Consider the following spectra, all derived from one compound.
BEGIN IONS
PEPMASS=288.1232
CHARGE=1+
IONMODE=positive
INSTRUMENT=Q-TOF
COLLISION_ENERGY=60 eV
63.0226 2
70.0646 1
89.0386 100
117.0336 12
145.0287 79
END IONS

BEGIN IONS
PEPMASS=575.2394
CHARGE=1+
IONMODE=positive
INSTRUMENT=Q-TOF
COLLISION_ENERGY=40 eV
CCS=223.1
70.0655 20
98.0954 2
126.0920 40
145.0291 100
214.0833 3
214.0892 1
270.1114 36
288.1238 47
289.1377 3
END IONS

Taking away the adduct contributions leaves 287.1159 from 288.1232 as [M+H]+; 287.1161 from 575.2394 as [2M+H]+.
Which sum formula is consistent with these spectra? C16H17NO4. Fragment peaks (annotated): from the [M+H]+ precursor, 145.0287 C9H5O2+; 117.0336 C8H5O+; 89.0386 C7H5+. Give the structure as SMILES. CC(CN(C(=O)c1coc2ccccc12)C1CC1)C(=O)O. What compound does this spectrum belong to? 3-[1-(1-benzofuran-3-yl)-N-cyclopropylformamido]-2-methylpropanoic acid.
